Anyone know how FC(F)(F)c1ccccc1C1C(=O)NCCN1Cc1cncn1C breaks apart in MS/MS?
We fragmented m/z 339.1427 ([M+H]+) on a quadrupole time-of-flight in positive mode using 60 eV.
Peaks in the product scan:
{mass_to_charge 83.060; ab 100; annotation C4H7N2+ | mass_to_charge 95.061; ab 55; annotation C5H7N2+ | mass_to_charge 128.049; ab 6; annotation C9H6N+ | mass_to_charge 133.045; ab 46 | mass_to_charge 134.043; ab 21 | mass_to_charge 148.056; ab 11 | mass_to_charge 153.051; ab 37 | mass_to_charge 154.048; ab 15 | mass_to_charge 159.042; ab 25; annotation C8H6F3+ | mass_to_charge 160.056; ab 8 | mass_to_charge 169.076; ab 6; annotation C11H9N2+ | mass_to_charge 173.057; ab 15 | mass_to_charge 180.062; ab 25; annotation C10H8F2N+ | mass_to_charge 189.082; ab 24 | mass_to_charge 200.068; ab 23; annotation C10H9F3N+ | mass_to_charge 229.094; ab 11; annotation C11H12F3N2+}
Ion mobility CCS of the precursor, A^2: 170.3
